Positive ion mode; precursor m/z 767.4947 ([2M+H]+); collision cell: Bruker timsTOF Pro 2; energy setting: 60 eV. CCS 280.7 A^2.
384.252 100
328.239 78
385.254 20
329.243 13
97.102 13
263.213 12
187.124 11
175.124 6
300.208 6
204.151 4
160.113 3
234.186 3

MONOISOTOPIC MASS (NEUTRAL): 383.2434
Give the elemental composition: C20H29N7O
Structure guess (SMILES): CC(C)(C(=O)NCC12CCCC1CN(c1ccc3nnnn3n1)C2)C1CCC1
